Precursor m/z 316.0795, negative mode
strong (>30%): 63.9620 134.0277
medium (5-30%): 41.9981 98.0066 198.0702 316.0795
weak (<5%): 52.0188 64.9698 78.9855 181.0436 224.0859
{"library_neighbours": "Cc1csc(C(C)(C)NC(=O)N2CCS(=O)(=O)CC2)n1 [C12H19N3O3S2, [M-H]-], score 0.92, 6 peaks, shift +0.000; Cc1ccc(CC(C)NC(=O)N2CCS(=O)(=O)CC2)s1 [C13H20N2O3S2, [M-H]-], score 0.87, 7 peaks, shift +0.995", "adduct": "[M-H]-", "candidate_formulas": "C12H19N3O3S2 (0.0 ppm), C14H18Cl2FN3 (+1.9 ppm), C14H20ClNO3S (+4.8 ppm); 29 CHNOPSFCl formulas within 5 ppm", "formula": "C12H19N3O3S2", "precursor_ion": "C12H18N3O3S2-", "groups": "sulfone; urea; thiazole", "name": "N-[1-(4-methyl-1,3-thiazol-2-yl)propyl]-1,1-dioxo-1lambda6-thiomorpholine-4-carboxamide", "smiles": "CCC(NC(=O)N1CCS(=O)(=O)CC1)c1nc(C)cs1", "instrument": "Orbitrap ID-X", "collision_energy": "NCE 15/20/60 merged"}
